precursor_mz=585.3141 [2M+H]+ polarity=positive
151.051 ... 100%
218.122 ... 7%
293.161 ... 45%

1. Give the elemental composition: C14H20N4O3
2. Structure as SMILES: CN1CCOC2CN(C(=O)c3cc4n(n3)CCCO4)CC21
3. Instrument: Bruker timsTOF Pro 2
4. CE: 60 eV
5. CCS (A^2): 247.7
